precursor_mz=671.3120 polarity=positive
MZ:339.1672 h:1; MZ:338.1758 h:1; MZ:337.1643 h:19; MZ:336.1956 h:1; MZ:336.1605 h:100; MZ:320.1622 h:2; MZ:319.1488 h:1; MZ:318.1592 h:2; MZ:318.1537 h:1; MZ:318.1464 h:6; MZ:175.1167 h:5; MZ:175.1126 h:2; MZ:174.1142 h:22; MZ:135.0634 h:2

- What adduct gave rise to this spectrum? [2M+H]+
- Elemental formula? C18H22FNO4
- Determine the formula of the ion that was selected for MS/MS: C36H45F2N2O8+
- Key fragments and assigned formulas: 336.1605 C18H23FNO4+, 174.1142 C8H16NO3+
- Structural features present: carboxylic acid; amide; benzene ring; aryl fluoride
- Connectivity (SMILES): O=C(O)CCN(CC1CCCO1)C(=O)C1CCc2cc(F)ccc21
- MS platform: Bruker timsTOF Pro 2
- Collision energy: 40 eV
- CCS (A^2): 239.1
